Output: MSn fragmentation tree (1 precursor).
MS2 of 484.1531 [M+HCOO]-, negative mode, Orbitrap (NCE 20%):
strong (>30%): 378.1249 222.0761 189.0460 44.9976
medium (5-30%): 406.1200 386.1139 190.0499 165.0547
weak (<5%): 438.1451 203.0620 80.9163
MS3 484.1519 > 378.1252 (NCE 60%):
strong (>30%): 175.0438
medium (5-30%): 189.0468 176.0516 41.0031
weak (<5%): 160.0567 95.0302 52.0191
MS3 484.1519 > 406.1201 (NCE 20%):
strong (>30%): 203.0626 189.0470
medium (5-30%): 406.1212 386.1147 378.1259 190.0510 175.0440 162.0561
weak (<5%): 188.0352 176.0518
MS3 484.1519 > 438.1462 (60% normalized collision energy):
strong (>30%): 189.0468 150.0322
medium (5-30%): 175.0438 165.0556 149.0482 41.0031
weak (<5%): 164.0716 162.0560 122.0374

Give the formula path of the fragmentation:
C24H23FN3O7- -(C2H6O3)-> C22H17FN3O4-
C24H23FN3O7- -(CH2O2)-> C23H21FN3O5-
1. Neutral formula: C23H22FN3O5
2. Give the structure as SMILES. COc1cc(C(C)=O)ccc1OCC(=O)NCCn1nc(-c2ccc(F)cc2)ccc1=O
